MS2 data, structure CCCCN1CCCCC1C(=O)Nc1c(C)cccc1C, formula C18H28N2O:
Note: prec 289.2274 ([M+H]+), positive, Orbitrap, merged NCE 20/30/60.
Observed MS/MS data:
> 56.0494 2 = C3H6N+
> 57.0698 2 = C4H9+
> 84.0807 18 = C5H10N+
> 98.0963 14 = C6H12N+
> 140.1432 100 = C9H18N+
> 289.2282 18 = C18H29N2O+
